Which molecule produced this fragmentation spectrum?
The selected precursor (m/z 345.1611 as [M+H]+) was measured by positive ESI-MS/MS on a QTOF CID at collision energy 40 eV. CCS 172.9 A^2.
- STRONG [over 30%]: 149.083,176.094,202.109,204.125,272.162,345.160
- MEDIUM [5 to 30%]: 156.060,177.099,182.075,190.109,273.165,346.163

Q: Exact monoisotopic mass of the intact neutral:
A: 344.1532
Q: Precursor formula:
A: C15H21N8S+
Q: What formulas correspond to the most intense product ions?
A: 204.125 C10H14N5+, 202.109 C10H12N5+, 190.109 C9H12N5+, 182.075 C8H12N3S+, 176.094 C8H10N5+, 156.060 C6H10N3S+, 149.083 C7H9N4+
Q: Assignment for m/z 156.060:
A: C6H10N3S+
Q: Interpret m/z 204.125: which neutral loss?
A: C5H7N3S
Q: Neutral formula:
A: C15H20N8S
Q: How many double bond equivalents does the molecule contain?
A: 10
Q: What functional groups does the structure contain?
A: aniline nitrogen
Q: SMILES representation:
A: CCc1nnc2ccc(N3CCCN(c4nc(C)ns4)CC3)nn12
